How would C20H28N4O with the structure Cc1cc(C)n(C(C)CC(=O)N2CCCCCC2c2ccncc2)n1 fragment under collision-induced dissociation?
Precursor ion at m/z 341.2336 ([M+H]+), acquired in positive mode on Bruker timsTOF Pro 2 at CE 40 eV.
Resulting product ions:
m/z          Abundance
245.1656     100
203.1187     77
177.1394     38
97.0769      28
84.0817      28
160.1129     20
176.1316     19
165.1034     19
175.1241     10
123.0923     8
152.1074     7
118.0661     7
98.0970      7
132.0815     6
119.0736     4
106.0662     4
120.0455     4
Ion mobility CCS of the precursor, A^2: 185.5
